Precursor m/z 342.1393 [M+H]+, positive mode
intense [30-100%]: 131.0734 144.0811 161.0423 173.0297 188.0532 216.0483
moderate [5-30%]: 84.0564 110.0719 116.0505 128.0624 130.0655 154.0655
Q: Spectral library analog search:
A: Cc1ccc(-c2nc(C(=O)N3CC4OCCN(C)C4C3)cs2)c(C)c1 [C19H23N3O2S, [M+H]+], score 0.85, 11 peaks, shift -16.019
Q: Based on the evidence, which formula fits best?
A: C17H19N5OS
Q: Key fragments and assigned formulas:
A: 216.0483 C12H10NOS+, 188.0532 C11H10NS+, 173.0297 C10H7NS+
Q: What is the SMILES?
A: Cc1ccc(-c2nc(C(=O)NC(C)c3nncn3C)cs2)c(C)c1
Q: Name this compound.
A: 2-(2,4-dimethylphenyl)-N-[1-(4-methyl-4H-1,2,4-triazol-3-yl)ethyl]-1,3-thiazole-4-carboxamide
Q: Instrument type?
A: Bruker timsTOF Pro 2
Q: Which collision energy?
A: 60 eV
Q: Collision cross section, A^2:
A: 190.3
